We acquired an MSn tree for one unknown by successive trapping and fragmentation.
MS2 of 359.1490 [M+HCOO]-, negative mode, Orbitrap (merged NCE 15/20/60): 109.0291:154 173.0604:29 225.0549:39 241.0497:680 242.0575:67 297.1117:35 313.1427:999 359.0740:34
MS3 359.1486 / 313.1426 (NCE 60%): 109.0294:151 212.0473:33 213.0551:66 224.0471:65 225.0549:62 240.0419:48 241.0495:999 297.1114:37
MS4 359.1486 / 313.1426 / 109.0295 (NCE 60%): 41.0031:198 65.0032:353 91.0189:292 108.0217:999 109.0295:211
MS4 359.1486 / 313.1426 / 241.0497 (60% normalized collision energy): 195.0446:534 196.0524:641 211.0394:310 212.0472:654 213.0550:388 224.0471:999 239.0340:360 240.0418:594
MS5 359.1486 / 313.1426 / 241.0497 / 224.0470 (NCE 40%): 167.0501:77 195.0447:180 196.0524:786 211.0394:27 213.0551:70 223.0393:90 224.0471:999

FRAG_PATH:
C20H23O6-, minus CH2O2 gives C19H21O4-, minus C13H16O2 gives C6H5O2-
C20H23O6-, minus CH2O2 gives C19H21O4-, minus C5H12 gives C14H9O4-, minus HO gives C14H8O3-
Question: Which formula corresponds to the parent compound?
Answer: C19H22O4
Question: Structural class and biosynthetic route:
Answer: Shikimates and Phenylpropanoids > Lignans
Question: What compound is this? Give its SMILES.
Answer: COc1cc2c(cc1O)C(c1ccc(O)c(O)c1)C(C)C(C)C2
Question: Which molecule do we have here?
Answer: (+)-(7'S,8S,8'S)-3',4,4'-trihydroxy-5-methoxy-2,7'-cyclolignan
Question: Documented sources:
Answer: Machilus robusta
